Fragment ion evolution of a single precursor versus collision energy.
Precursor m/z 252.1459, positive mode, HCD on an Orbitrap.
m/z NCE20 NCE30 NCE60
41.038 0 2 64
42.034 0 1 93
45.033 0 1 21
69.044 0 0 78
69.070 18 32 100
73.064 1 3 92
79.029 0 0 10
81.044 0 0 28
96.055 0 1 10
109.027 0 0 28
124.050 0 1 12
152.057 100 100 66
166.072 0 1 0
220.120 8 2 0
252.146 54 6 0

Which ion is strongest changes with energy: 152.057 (C5H6N5O+) at the low end, 69.070 (C5H9+) at the high end.
{"adduct": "[M+H]+", "fragments": "152.057 C5H6N5O+, 73.064 C4H9O+, 69.070 C5H9+, 41.038 C3H5+", "formula": "C11H17N5O2", "smiles": "COC(C)(C)CCn1cnc2c(nnn2C)c1=O"}
